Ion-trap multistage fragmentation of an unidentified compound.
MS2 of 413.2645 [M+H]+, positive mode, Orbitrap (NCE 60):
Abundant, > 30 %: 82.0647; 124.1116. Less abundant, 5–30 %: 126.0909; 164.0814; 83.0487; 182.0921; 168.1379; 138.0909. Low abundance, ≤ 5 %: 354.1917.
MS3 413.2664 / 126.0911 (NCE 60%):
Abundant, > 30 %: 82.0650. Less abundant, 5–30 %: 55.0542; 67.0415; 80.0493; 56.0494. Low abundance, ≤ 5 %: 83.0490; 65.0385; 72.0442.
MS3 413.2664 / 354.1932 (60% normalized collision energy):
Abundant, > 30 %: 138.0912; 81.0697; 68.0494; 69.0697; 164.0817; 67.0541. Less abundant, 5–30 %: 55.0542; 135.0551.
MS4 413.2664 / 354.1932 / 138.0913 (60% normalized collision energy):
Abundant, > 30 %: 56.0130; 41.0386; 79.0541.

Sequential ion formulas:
C22H33N6O2+, minus C15H21N5O gives C7H12NO+
C22H33N6O2+, minus C3H9N gives C19H24N5O2+, minus C11H12N4O gives C8H12NO+
- Composition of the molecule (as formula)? C22H32N6O2
- Class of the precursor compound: Organoheterocyclic compounds / Piperidines
- Annotated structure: CC(C)N1CCC(CC(=O)N2CCc3c(c(-c4nc(C5CC5)no4)nn3C)C2)CC1
